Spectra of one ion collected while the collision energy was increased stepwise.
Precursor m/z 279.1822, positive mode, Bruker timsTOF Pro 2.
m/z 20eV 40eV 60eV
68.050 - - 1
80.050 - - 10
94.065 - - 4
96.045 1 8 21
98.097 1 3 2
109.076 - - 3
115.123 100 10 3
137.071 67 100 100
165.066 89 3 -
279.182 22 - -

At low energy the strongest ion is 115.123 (C6H15N2+), but at high energy 137.071 (C7H9N2O+) outgrows it.
adduct: [M+H]+
fragments: 165.066 C8H9N2O2+, 137.071 C7H9N2O+, 115.123 C6H15N2+, 96.045 C5H6NO+
formula: C14H22N4O2
name: 5-[2-(3,5-dimethylpiperazin-1-yl)-2-oxoethyl]-2,6-dimethyl-3,4-dihydropyrimidin-4-one
smiles: N1C(C)CN(C(=O)Cc2c(C)nc(C)[nH]c2=O)CC1C
